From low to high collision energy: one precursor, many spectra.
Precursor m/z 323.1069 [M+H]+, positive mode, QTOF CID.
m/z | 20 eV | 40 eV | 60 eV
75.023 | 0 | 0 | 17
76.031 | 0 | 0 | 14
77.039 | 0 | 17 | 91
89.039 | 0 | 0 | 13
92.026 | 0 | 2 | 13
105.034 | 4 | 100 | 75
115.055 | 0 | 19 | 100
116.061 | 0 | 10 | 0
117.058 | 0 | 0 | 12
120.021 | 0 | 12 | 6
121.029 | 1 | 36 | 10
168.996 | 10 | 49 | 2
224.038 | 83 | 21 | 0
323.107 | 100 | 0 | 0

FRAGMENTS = 224.038 C10H10NO3S+; 168.996 C7H5O3S+; 105.034 C7H5O+; 92.026 C6H4O+; 89.039 C7H5+; 77.039 C6H5+; 76.031 C6H4+; 75.023 C6H3+
FORMULA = C15H18N2O4S
SMILES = c1(C(=O)N2C3COCC2C3)cccc(S(=O)(=O)NCC=C)c1
